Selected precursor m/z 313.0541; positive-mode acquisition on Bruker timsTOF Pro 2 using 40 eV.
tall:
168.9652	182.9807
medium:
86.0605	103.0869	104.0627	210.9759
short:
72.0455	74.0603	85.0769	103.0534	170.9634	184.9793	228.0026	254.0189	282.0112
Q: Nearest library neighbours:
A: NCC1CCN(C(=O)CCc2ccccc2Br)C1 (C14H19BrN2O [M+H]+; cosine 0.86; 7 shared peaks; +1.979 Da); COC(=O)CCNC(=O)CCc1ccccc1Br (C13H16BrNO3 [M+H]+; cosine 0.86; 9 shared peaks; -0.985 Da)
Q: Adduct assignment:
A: [M+H]+
Q: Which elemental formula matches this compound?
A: C13H17BrN2O2
Q: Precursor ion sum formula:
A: C13H18BrN2O2+
Q: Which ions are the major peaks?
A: 182.9807 C8H8Br+, 168.9652 C7H6Br+, 104.0627 C8H8+
Q: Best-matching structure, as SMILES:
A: C(=O)(CCc1ccc(Br)cc1)NCCC(=O)NC
